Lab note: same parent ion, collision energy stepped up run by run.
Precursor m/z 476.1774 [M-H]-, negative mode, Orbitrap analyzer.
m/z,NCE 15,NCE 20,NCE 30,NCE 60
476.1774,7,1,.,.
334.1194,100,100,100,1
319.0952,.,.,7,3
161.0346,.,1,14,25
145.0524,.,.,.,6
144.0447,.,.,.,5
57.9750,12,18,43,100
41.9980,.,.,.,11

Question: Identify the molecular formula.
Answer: C25H27N5O3S
Question: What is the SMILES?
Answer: COc1ccc2[nH]cc(CCNC(=O)c3cccc(NC(=O)c4nnc(CC(C)C)s4)c3)c2c1
Question: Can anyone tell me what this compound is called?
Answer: N-(3-{[2-(5-METHOXY-1H-INDOL-3-YL)ETHYL]CARBAMOYL}PHENYL)-5-(2-METHYLPROPYL)-1,3,4-THIADIAZOLE-2-CARBOXAMIDE
